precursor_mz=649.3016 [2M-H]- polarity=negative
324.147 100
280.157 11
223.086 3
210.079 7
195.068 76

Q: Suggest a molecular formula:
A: C17H19N5O2
Q: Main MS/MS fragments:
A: 324.147 C17H18N5O2-, 280.157 C16H18N5-, 210.079 C11H8N5-, 195.068 C11H7N4-
Q: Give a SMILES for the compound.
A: CCC(C)C(Nc1cc(-c2ccccc2)nc2ncnn12)C(=O)O
Q: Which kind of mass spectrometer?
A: Bruker timsTOF Pro 2
Q: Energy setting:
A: 20/40/60 eV combined
Q: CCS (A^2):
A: 250.5
